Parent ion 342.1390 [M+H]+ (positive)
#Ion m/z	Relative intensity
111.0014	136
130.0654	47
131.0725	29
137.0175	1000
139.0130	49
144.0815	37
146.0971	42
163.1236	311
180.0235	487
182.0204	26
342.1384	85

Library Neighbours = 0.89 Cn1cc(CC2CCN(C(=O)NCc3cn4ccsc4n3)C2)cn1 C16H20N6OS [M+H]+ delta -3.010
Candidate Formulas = C17H19N5OS (+2.0 ppm), C19H20ClN3O (+6.5 ppm), C13H25ClFN3O2S (-6.7 ppm), C13H22ClF6N (-8.1 ppm); 54 CHNOPSFCl formulas within 10 ppm
Formula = C17H19N5OS
Precursor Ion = C17H20N5OS+
Smiles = O=C(NCc1cn2ccsc2n1)N1CCC(c2ccncc2)CC1
Instrument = Bruker timsTOF Pro 2
Collision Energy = 20/40/60 eV combined
Ccs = 186.4
